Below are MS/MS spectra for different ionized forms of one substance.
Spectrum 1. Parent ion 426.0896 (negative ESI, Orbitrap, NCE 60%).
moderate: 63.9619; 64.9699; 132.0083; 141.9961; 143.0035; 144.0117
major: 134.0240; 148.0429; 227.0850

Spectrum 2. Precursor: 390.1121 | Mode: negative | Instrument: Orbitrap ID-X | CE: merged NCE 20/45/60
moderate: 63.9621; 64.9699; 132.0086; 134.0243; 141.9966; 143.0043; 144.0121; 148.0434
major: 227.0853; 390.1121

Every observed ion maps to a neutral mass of 391.1202 from 426.0896 as [M+Cl]-, 391.1194 from 390.1121 as [M-H]-.
Question: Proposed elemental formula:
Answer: C18H21N3O5S
Question: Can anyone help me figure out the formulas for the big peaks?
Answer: from the [M+Cl]- precursor, 64.9699 HO2S-, 63.9619 O2S-
Question: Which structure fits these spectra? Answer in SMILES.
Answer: Cn1cc(S(=O)(=O)N2CCCCC2)cc1C(=O)Nc1ccc2c(c1)OCO2
